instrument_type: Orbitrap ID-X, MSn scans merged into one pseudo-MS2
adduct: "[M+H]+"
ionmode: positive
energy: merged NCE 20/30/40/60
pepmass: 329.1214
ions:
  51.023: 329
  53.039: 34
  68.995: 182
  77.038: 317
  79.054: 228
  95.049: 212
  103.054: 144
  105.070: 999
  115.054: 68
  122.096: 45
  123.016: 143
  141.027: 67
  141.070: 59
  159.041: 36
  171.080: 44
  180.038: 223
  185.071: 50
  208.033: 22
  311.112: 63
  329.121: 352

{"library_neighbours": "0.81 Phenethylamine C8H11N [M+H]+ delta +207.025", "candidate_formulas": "C12H26ClN2O2PS (0.0 ppm), C11H22ClFN4O2S (+1.6 ppm), C14H15F3N4O2 (-1.8 ppm), C11H24N2O5S2 (+4.4 ppm); 28 CHNOPSFCl formulas within 5 ppm", "formula": "C14H15F3N4O2", "fragments": "311.112 C14H14F3N4O+, 180.038 C5H5F3N3O+, 122.096 C8H12N+, 105.070 C8H9+, 103.054 C8H7+, 79.054 C6H7+, 77.038 C6H5+, 68.995 CF3+", "groups": "amide; benzene ring; trifluoromethyl", "smiles": "Cn1c(C(F)(F)F)nn(CC(=O)NCCc2ccccc2)c1=O"}
